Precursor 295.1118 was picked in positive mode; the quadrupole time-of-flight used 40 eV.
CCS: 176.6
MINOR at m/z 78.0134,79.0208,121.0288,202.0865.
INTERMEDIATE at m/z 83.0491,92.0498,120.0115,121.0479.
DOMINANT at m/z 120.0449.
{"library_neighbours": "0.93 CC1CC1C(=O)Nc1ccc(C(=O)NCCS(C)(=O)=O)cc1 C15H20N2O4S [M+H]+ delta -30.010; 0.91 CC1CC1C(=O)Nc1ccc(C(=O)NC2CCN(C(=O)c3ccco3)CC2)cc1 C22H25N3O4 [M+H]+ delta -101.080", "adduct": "[M+H]+", "formula": "C14H18N2O3S", "precursor_ion": "C14H19N2O3S+", "rdbe": "7", "smiles": "CC1CC1C(=O)Nc1ccc(C(=O)N=S(C)(C)=O)cc1"}
